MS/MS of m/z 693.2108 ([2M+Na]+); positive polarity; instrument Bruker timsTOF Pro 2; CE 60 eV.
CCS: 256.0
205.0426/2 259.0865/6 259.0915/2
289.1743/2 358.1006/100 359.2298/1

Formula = C16H18FN3O2S
Smiles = C(C)C(NC(=O)C(=O)Nc1ccc(C)cc1F)c1ncc(C)s1
Name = N'-(2-fluoro-4-methylphenyl)-N-[1-(5-methyl-1,3-thiazol-2-yl)propyl]ethanediamide
